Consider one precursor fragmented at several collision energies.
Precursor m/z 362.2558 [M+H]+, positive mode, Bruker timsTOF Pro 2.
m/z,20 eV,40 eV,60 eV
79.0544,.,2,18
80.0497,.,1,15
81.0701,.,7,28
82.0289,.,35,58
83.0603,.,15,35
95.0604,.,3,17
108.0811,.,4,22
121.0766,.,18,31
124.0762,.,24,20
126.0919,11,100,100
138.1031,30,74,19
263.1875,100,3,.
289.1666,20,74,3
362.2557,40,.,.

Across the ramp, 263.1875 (C14H23N4O+) is the base peak at the low end and 126.0919 (C7H12NO+) at the high end.
{"fragments": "289.1666 C15H21N4O2+; 263.1875 C14H23N4O+; 138.1031 C7H12N3+; 126.0919 C7H12NO+; 124.0762 C7H10NO+; 121.0766 C7H9N2+; 108.0811 C7H10N+; 95.0604 C5H7N2+", "formula": "C19H31N5O2", "smiles": "C1CCC(CC(=O)N2CC(n3cc(C)cn3)C2)CN1C(=O)NCC(C)C"}
